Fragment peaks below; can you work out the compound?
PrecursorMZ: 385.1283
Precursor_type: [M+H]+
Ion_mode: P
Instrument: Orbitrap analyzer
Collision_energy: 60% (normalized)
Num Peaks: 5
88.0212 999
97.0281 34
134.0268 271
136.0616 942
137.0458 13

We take [M+H]+, so the intact neutral weighs 385.1283 - 1.0073 = 384.1210 Da.
Accurate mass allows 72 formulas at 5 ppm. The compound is C14H20N6O5S (-1.5 ppm, 8 rings plus double bonds).
Consistent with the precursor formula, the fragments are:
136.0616 C5H6N5+, loss of C9H15NO5S; protonated adenine
134.0268 C4H8NO2S+, loss of C10H13N5O3
97.0281 C5H5O2+, loss of C9H16N6O3S
88.0212 C3H6NS+, loss of C11H15N5O5
Structural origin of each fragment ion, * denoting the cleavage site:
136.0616 *n1cnc2c(N)ncnc21
134.0268 *SCCC(N)C(=O)O
88.0212 *SCCC(*)N
Natural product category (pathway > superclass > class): Carbohydrates; Nucleosides; Purine nucleos(t)ides
Matched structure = S-adenosylhomocysteine, C14H20N6O5S, OC(=O)C(N)CCSCC1OC(n2cnc3c(N)ncnc32)C(O)C1O
